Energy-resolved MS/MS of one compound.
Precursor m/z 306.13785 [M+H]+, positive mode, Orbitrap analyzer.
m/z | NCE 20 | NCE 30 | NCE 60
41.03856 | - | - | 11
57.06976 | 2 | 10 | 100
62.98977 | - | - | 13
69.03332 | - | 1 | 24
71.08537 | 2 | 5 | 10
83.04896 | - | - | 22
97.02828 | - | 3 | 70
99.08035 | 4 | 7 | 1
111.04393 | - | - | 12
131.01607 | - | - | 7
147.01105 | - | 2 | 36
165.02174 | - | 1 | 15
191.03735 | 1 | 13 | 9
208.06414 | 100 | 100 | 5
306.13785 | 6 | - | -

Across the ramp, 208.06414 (C7H14NO4S+) is the base peak at the low end and 57.06976 (C4H9+) at the high end.
{"fragments": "208.06414 C7H14NO4S+, 191.03735 C7H11O4S+, 165.02174 C5H9O4S+, 147.01105 C5H7O3S+, 111.04393 C6H7O2+, 97.02828 C5H5O2+, 83.04896 C5H7O+, 69.03332 C4H5O+", "formula": "C13H23NO5S", "name": "rac-methyl (1R,2R)-1-[(3,3-dimethylbutanamido)methyl]-2-methanesulfonylcyclopropane-1-carboxylate", "smiles": "COC(=O)C1(CNC(=O)CC(C)(C)C)CC1S(C)(=O)=O"}
